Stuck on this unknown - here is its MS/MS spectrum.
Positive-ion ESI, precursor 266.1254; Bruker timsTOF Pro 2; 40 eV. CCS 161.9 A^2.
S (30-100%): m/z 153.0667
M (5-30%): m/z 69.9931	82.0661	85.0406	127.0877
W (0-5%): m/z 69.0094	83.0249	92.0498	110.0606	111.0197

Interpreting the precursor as [M+H]+ gives M = 266.1254 - 1.0073, i.e. 265.1181 Da.
Candidate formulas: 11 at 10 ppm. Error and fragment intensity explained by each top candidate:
C8H16FN5O4 -1.9 ppm, 99%
C11H15N5O3 +2.4 ppm, 100%
C9H20N3O4P -3.8 ppm, 96%
C6H15F4N5O2 +7.3 ppm, 76%
Tie-break: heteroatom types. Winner C11H15N5O3 (+2.4 ppm, RDBE 7); runner-up C8H16FN5O4 needs more element kinds.
Fragments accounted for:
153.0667 C7H9N2O2+, loss of C4H7N3O
127.0877 C6H11N2O+, loss of C5H5N3O2
111.0197 C4H3N2O2+, loss of C7H13N3O
85.0406 C3H5N2O+, loss of C8H11N3O2
82.0661 C5H8N+, loss of C6H8N4O3
Proposed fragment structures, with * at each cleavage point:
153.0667 *C(=O)Nc1cc(C(C)C)on1
127.0877 *Nc1cc(C(C)C)on1
111.0197 *C(=O)Nc1cc(*)on1
85.0406 *c1nc(C)no1
The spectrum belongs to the C11H15N5O3 compound o1nc(C)nc1CNC(=O)Nc1cc(C(C)C)on1.
